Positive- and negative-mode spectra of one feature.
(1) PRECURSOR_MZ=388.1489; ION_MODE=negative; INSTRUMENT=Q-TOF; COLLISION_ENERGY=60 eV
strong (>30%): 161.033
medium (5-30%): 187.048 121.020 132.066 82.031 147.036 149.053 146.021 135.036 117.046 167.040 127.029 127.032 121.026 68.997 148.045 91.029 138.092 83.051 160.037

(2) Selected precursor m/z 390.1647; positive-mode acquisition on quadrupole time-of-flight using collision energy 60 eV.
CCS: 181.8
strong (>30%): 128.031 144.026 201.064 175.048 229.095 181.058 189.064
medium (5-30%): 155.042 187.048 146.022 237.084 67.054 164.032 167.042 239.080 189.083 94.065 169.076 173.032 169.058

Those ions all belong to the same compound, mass 389.1562 from 388.1489 as [M-H]-; 389.1574 from 390.1647 as [M+H]+.
What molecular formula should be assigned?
C17H22F3N3O4
Main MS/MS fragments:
from the [M+H]+ precursor, 229.095 C11H12F3N2+; 201.064 C9H8F3N2+; 189.064 C8H8F3N2+; 187.048 C8H6F3N2+; 175.048 C7H6F3N2+
Annotation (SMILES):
COCCN(CC(=O)O)C(=O)C1CCCN(c2ncccc2C(F)(F)F)C1
